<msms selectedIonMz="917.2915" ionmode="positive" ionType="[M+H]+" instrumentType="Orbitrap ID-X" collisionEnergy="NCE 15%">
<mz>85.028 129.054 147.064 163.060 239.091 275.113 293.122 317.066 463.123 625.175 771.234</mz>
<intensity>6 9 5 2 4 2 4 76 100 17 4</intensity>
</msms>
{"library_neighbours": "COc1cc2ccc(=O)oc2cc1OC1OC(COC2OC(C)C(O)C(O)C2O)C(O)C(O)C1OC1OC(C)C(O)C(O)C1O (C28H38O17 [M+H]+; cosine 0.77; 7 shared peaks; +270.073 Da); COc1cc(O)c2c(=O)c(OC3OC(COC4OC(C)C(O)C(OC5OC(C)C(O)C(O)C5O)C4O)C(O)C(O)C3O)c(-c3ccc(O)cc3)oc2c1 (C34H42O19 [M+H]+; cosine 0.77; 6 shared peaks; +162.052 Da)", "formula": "C40H52O24", "rdbe": "15", "class": "Flavonoid glycosides", "groups": "phenol; alcohol; methoxy; glycoside; benzene ring", "smiles": "COc1c(OC2OC(C)C(O)C(O)C2O)cc2oc(-c3ccc(O)cc3)c(OC3OC(COC4OC(C)C(O)C(O)C4O)C(O)C(O)C3OC3OC(C)C(O)C(O)C3O)c(=O)c2c1O"}
